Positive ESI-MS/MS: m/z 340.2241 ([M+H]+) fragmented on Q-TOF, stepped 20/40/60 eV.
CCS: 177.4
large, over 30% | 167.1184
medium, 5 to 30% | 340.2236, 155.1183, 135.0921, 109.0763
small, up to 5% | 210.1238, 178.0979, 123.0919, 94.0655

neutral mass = 339.2158
precursor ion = C17H30N3O4+
fragments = 167.1184 C9H15N2O+, 155.1183 C8H15N2O+, 135.0921 C8H11N2+, 123.0919 C7H11N2+, 109.0763 C6H9N2+
formula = C17H29N3O4
rdbe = 5
groups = amide, alcohol, methoxy, pyrazole
smiles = COCCn1nc(C)c(CNC(=O)C(C)(O)C2CCOCC2)c1C
